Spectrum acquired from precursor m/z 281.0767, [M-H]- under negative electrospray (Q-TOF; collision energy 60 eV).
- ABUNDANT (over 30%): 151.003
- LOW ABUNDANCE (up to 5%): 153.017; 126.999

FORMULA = C13H15FN2O2S
SMILES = CC(O)CNC(=O)NCc1cc2cc(F)ccc2s1
